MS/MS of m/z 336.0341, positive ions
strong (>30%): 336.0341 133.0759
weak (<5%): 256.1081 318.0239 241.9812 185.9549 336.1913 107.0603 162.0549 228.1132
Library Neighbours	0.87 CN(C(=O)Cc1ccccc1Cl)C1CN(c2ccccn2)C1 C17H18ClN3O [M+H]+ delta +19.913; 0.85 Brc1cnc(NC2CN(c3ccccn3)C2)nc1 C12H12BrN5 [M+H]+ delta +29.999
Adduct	[M+H]+
Formula	C14H14BrN3O2
Fragments	318.0239 C14H13BrN3O+, 256.1081 C14H14N3O2+, 241.9812 C9H9BrNO2+, 185.9549 C6H5BrNO+, 133.0759 C8H9N2+
Neutral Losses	H2O (water) to 318.0239; BrH (hydrogen bromide) to 256.1081
Groups	amide; pyridine; furan; aryl bromide
Smiles	CN(C(=O)c1ccc(Br)o1)C1CN(c2ccccn2)C1
Instrument	Orbitrap ID-X
Collision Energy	NCE 20
